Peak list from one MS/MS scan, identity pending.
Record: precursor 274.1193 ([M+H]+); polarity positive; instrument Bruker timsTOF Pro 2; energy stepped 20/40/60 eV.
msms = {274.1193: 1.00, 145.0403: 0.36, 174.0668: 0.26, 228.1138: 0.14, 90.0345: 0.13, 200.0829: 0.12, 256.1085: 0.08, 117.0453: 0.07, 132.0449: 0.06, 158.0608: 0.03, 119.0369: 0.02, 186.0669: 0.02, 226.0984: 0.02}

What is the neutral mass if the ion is [M+H]+? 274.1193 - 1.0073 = 273.1120 Da.
10 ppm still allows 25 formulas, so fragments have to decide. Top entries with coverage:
C6H17ClFN7O2 +1.4 ppm, 78%
C14H15N3O3 +2.5 ppm, 100%
C8H16N7O2P +6.3 ppm, 71%
Record: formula C14H15N3O3; mass accuracy +2.5 ppm; RDBE 9; chosen by fragment support.
Fragment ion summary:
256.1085 C14H14N3O2+, loss of water (H2O)
228.1138 C13H14N3O+, loss of formic acid (or H2O + CO) (CH2O2)
200.0829 C11H10N3O+, loss of C3H6O2
174.0668 C9H8N3O+, loss of C5H8O2
145.0403 C8H5N2O+, loss of C6H11NO2
117.0453 C7H5N2+, loss of C7H11NO3
90.0345 C6H4N+, loss of C8H12N2O3
These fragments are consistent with 1-(4-oxo-3,4-dihydroquinazolin-2-yl)piperidine-4-carboxylic acid, C14H15N3O3 (C1CC(C(=O)O)CCN1c1nc2ccccc2c(=O)[nH]1).
